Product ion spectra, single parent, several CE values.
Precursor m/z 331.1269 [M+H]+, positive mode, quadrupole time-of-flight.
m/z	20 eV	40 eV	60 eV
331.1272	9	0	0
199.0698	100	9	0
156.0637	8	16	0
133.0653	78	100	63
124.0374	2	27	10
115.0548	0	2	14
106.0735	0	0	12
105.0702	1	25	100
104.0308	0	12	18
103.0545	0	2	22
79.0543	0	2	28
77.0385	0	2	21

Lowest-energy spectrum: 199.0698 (C6H10F3N2O2+) on top. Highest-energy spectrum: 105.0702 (C8H9+) on top.
{"formula": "C15H17F3N2O3", "smiles": "COC1(C(F)(F)F)CN(C(=O)NC2CCc3c(O)cccc32)C1", "name": "N-(4-hydroxy-2,3-dihydro-1H-inden-1-yl)-3-methoxy-3-(trifluoromethyl)azetidine-1-carboxamide"}
